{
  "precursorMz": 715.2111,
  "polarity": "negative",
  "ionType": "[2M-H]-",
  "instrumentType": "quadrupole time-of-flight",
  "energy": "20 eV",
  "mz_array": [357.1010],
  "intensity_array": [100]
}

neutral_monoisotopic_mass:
358.1084
Chemical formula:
C19H19ClN2O3
Give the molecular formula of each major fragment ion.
357.1010 C19H18ClN2O3-
